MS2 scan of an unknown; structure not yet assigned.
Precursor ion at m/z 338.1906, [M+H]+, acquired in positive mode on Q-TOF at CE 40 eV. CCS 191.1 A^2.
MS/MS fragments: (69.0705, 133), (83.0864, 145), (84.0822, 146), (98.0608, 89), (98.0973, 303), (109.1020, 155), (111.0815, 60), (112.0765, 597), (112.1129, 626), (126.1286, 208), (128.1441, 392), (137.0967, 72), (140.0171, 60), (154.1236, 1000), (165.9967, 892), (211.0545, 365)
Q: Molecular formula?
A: C17H27N3O2S
Q: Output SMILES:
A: CCNC(=O)c1cc(NC(=O)N2CCC(C(C)C)CC2)c(C)s1
